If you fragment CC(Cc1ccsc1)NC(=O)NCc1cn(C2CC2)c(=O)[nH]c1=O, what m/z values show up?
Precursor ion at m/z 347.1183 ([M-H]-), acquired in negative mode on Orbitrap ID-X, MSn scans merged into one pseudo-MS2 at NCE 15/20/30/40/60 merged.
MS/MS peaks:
high (over 30%) | 41.9983 180.0772
mid (5 to 30%) | 108.0455 304.1121 261.1064 347.1178
low (up to 5%) | 137.0720 41.0031
